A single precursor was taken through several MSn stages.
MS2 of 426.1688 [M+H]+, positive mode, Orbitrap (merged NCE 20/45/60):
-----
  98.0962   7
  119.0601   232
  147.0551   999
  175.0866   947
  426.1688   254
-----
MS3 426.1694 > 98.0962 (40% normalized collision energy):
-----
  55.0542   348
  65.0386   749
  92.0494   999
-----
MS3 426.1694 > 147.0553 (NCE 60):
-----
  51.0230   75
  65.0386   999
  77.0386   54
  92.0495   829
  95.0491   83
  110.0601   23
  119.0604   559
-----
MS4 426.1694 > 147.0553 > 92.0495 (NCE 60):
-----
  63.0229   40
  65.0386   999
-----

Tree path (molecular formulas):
C22H25ClN5O2+ -(C16H13ClN4O2)-> C6H12N+
C22H25ClN5O2+ -(C14H18ClN3O)-> C8H7N2O+ -(C2HNO)-> C6H6N+
Formula: C22H24ClN5O2
Smiles: O=c1[nH]c2ccccc2n1CCCN1CCC(n2c(=O)[nH]c3cc(Cl)ccc32)CC1
Name: domperidone
